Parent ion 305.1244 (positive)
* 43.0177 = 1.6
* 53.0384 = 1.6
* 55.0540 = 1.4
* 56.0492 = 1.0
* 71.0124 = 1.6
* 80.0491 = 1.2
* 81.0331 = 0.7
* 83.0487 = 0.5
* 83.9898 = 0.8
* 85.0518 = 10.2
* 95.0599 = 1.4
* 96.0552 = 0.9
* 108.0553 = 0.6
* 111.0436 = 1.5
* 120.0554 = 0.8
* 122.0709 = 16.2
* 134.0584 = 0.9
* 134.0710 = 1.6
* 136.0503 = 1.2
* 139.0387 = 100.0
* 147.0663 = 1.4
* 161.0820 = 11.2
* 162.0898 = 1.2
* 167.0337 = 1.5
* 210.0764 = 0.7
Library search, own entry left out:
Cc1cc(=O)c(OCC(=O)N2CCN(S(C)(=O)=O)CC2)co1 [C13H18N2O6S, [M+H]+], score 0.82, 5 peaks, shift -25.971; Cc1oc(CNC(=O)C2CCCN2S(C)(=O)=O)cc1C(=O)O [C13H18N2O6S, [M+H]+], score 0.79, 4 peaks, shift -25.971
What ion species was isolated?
[M+H]+
Possible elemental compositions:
C14H16N4O4 (-0.1 ppm), C14H24O3S2 (+1.4 ppm), C8H22Cl2N6O2 (-3.3 ppm), C13H20O8 (+4.3 ppm); 21 CHNOPSFCl formulas within 5 ppm
What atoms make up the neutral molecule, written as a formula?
C14H16N4O4
Ion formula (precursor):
C14H17N4O4+
Please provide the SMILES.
Cc1cc(=O)c(OCC(=O)NCCNc2ncccn2)co1
Instrument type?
Orbitrap ID-X
CE:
NCE 60%
